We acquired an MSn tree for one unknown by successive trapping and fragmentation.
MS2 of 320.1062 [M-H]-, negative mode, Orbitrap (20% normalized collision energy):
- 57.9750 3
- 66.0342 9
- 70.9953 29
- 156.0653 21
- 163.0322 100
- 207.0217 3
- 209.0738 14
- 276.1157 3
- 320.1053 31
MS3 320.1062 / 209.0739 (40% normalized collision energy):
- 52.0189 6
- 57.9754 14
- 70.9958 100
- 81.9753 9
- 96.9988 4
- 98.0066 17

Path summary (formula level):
C15H18N3O3S-, minus C5H5NO2 gives C10H13N2OS-
Which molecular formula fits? C15H19N3O3S. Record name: EiM08-09946. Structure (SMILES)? CCC(C)C(NC(=O)c1sc(-n2cccc2)nc1C)C(=O)O.
